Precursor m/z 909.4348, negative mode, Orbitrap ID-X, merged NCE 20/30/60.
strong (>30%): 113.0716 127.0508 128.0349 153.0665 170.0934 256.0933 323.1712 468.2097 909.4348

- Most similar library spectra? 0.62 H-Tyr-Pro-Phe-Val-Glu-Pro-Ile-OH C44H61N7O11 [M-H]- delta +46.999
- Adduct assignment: [M-H]-
- Top-ranked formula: C39H62N10O15
- Fragmentation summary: 468.2097 C20H30N5O8-, 256.0933 C10H14N3O5-, 128.0349 C5H6NO3-, 127.0508 C5H7N2O2-
- Groups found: carboxylic acid; amide; alcohol; primary amine; pyrrolidine
- Compound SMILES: CC(=O)NC(CCCCN)C(=O)N1CCCC1C(=O)NC(CO)C(=O)NC(CO)C(=O)N1CCCC1C(=O)N1CCCC1C(=O)NC(CCC(=O)O)C(=O)NC(CCC(N)=O)C(=O)O
